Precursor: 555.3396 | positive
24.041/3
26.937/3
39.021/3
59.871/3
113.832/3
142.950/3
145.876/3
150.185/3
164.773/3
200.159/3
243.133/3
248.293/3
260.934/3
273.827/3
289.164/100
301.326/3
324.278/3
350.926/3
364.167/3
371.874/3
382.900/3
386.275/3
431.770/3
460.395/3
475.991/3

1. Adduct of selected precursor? [2M+Na]+
2. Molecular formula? C13H22N4O2
3. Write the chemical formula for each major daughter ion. 289.164 C13H22N4NaO2+
4. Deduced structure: CC1(NC(=O)c2ncn(C(C)(C)C)n2)CCCOC1
5. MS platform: Bruker timsTOF Pro 2
6. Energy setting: stepped 20/40/60 eV
7. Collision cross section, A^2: 240.8
